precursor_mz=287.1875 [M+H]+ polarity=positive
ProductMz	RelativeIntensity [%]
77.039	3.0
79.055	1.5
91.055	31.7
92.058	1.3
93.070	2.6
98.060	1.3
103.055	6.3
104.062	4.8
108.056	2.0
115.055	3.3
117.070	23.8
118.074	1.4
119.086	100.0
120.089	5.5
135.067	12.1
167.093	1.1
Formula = C16H22N4O
Groups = methoxy; tertiary amine; benzene ring; pyrrolidine
Name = 5-[(2S,4R)-1-[(2-ethylphenyl)methyl]-4-methoxypyrrolidin-2-yl]-1H-1,2,4-triazole
Smiles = CCc1ccccc1CN1CC(OC)CC1c1ncn[nH]1
Instrument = Bruker timsTOF Pro 2
Collision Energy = 40 eV
Ccs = 164.6
